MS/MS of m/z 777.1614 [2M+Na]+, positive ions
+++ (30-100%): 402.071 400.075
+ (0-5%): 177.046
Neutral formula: C19H20ClNO3S. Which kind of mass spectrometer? Bruker timsTOF Pro 2. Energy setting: 60 eV. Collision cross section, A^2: 264.4.
